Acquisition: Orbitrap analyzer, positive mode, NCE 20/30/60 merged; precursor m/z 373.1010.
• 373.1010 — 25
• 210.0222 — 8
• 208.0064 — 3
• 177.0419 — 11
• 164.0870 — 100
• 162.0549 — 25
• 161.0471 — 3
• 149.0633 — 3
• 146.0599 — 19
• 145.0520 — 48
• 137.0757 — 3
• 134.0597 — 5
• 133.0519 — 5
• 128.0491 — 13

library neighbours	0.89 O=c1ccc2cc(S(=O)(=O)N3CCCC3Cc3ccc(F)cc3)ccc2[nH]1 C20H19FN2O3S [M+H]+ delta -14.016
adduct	[M+H]+
candidate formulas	C15H21F4O2PS (+0.3 ppm), C14H12N8O5 (+1.8 ppm), C19H17FN2O3S (-1.8 ppm), C17H11F3N6O (-2.5 ppm); 73 CHNOPSFCl formulas within 5 ppm
formula	C19H17FN2O3S
smiles	Cc1cc(F)cc2c1CN(S(=O)(=O)c1ccc3[nH]c(=O)ccc3c1)CC2
